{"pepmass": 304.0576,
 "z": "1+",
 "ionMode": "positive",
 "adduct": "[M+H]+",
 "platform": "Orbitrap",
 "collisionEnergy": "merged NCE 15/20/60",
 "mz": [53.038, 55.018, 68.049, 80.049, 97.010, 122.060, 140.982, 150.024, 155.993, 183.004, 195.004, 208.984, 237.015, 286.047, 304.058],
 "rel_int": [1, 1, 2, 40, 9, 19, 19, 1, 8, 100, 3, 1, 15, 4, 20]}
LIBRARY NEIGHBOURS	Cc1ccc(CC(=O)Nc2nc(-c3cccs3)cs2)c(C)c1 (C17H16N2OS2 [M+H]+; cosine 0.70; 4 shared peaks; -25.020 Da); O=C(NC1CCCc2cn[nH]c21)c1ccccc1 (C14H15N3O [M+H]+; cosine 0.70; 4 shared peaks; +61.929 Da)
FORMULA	C14H13N3OS2
SMILES	c1cccn1CCC(=O)Nc1nc(-c2cccs2)cs1
